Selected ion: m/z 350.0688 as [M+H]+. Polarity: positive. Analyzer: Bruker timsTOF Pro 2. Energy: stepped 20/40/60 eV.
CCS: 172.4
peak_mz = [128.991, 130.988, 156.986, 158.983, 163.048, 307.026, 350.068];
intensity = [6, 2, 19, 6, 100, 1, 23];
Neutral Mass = 349.0605
Precursor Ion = C14H13ClF4N3O+
Fragments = 156.986 C7H3ClFO+, 128.991 C6H3ClF+
Formula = C14H12ClF4N3O
Rdbe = 8
Groups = amide, benzene ring, imidazole, trifluoromethyl, aryl fluoride, aryl chloride
Smiles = CN(Cc1nccn1CC(F)(F)F)C(=O)c1cc(Cl)ccc1F
